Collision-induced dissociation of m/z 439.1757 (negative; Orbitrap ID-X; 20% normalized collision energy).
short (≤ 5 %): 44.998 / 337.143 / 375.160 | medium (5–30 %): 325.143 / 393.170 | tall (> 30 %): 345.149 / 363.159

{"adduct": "[M+HCOO]-", "formula": "C21H27FO6", "class": "Lipids and lipid-like molecules > Steroids and steroid derivatives > Hydroxysteroids", "name": "triamcinolone", "smiles": "CC12C=CC(=O)C=C1CCC1C3CC(O)C(O)(C(=O)CO)C3(C)CC(O)C12F"}
